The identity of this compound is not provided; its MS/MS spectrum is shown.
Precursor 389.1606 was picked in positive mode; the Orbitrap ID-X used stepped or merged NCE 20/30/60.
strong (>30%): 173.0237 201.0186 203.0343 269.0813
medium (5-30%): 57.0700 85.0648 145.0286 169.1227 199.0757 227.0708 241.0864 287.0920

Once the [M+H]+ adduct is accounted for, M = 389.1606 - 1.0073 = 388.1533 Da.
Within 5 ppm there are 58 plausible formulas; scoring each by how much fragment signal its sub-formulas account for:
C15H26ClN6O2P -2.6 ppm, 81%
C21H24O7 +2.9 ppm, 100%
C17H23F3N4OS -2.9 ppm, 86%
m/z 169.1227 fits C21H24O7 (as C10H17O2+) and rules out C17H23F3N4OS.
Best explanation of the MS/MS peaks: C21H24O7 (+2.9 ppm, RDBE 10).
MS2 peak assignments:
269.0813 C16H13O4+, loss of C5H12O3
241.0864 C15H13O3+, loss of C6H12O4
227.0708 C14H11O3+, loss of C7H14O4
203.0343 C11H7O4+, loss of C10H18O3
201.0186 C11H5O4+, loss of C10H20O3
173.0237 C10H5O3+, loss of C11H20O4
85.0648 C5H9O+, loss of C16H16O6
What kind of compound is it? Coumarins and derivatives / Furanocoumarins
The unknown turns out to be Heraclenol 2'-O-isovalerate; its formula is C21H24O7 and its SMILES is c12occc1cc1ccc(=O)oc1c2OCC(OC(=O)CC(C)C)C(C)(C)O.
The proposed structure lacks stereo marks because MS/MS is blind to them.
